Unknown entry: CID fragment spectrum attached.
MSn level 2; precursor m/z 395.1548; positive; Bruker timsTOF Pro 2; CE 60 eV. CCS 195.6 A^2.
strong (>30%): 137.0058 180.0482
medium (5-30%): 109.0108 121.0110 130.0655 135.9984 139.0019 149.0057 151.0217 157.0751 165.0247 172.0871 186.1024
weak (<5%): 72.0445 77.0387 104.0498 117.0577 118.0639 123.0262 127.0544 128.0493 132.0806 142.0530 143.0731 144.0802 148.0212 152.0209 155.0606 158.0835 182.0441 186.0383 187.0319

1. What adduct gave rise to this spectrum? [M+H]+
2. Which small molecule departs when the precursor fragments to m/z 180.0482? C12H13N3O
3. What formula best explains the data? C21H22N4O2S
4. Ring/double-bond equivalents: 13
5. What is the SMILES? Cc1cn(-c2ccccc2)nc1NC(=O)c1ccccc1SCC(=O)N(C)C
